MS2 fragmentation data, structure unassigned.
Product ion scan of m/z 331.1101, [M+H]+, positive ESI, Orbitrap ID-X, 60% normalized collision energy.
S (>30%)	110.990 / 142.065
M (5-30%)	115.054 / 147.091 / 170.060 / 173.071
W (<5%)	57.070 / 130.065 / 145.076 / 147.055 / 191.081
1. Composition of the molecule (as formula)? C17H18N2O3S
2. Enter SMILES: CCOC(=O)Nc1ccc2c(c1)CCCN2C(=O)c1cccs1
